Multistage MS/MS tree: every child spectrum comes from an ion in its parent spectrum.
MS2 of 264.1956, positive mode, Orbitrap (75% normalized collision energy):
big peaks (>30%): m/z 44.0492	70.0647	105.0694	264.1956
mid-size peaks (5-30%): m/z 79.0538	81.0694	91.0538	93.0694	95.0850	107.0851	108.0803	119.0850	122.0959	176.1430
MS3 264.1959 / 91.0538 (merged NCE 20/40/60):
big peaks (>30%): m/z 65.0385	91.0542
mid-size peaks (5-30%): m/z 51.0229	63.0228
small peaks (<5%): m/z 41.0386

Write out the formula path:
C16H26NO2+, minus C9H19NO2 gives C7H7+
1. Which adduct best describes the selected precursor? [M+H]+
2. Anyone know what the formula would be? C16H25NO2
3. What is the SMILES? CC(C)C1C2OC(=O)C1C1CCC3CN(C)C2C31C
4. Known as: Dendrobine
5. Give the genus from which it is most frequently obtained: Dendrobium
